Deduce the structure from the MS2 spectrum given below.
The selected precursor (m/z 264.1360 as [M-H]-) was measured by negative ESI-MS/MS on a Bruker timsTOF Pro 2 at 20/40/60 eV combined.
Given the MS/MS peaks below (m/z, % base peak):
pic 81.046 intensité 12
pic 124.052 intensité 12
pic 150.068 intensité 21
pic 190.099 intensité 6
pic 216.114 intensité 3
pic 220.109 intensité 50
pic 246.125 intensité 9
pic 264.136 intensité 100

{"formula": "C13H19N3O3", "name": "N-[(1R,3R)-3-hydroxy-7-oxaspiro[3.5]nonan-1-yl]-4-methyl-1H-pyrazole-3-carboxamide", "smiles": "Cc1c[nH]nc1C(=O)NC1CC(O)C12CCOCC2"}
